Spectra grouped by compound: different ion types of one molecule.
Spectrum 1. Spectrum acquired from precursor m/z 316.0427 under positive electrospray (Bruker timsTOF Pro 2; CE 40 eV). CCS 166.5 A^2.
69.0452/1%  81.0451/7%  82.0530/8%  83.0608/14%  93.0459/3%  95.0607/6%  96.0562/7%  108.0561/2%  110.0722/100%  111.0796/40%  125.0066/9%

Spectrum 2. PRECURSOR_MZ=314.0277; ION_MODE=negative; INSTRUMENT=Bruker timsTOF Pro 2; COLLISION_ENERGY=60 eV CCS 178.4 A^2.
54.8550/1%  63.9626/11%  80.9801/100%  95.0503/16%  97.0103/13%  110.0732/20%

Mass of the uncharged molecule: 315.0354 from 316.0427 as [M+H]+; 315.0350 from 314.0277 as [M-H]-.
Elemental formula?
C11H13N3O4S2
Which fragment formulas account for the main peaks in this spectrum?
from the [M+H]+ precursor, 125.0066 C6H5OS+, 110.0722 C5H8N3+, 96.0562 C4H6N3+, 83.0608 C4H7N2+, 82.0530 C4H6N2+
Connectivity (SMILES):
Cc1cc(S(=O)(=O)N(C)c2ccn(C)n2)sc1C(=O)O
